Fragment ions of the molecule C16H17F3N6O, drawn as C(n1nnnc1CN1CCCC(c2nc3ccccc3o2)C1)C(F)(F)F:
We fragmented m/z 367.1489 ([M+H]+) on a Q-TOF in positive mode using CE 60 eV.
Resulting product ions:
[215.1187,10] = C13H15N2O+
[186.0921,5] = C12H12NO+
[172.0766,41] = C11H10NO+
[170.0613,7] = C11H8NO+
[157.0533,2]
[146.0604,100] = C9H8NO+
[144.0815,5]
[132.0449,7] = C8H6NO+
[120.0452,2] = C7H6NO+
[96.0813,23] = C6H10N+
[93.0339,4]
